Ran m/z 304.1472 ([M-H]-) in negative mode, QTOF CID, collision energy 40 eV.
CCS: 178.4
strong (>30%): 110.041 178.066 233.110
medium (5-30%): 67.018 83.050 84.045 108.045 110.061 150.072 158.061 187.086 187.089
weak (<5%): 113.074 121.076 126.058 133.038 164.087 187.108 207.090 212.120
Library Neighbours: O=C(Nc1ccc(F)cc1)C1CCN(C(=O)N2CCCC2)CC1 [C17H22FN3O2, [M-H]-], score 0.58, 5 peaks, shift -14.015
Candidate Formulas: C16H20FN3O2 (+1.7 ppm), C15H25ClFNO2 (-4.3 ppm), C16H23N3OS (-5.6 ppm); 20 CHNOPSFCl formulas within 10 ppm
Formula: C16H20FN3O2
Smiles: N1(C(C)=O)CC(NC(=O)C2CCN(c3ccccc3F)C2)C1
